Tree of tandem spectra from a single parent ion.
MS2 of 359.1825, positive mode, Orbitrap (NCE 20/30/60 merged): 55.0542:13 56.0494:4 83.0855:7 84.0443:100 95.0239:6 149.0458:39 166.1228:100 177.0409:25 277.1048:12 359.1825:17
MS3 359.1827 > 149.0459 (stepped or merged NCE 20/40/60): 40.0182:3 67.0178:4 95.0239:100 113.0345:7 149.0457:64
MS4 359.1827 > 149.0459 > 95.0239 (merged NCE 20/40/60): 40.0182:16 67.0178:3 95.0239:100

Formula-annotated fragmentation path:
C17H23N6O3+ -(C11H18N2O2)-> C6H5N4O+ -(C2H2N2)-> C4H3N2O+
adduct: [M+H]+
formula: C17H22N6O3
name: N-(1-cyclohexyl-5-oxopyrrolidin-3-yl)-2-{4-oxo-4H,5H-pyrazolo[1,5-d][1,2,4]triazin-5-yl}acetamide
smiles: O=C(Cn1ncn2nccc2c1=O)NC1CC(=O)N(C2CCCCC2)C1
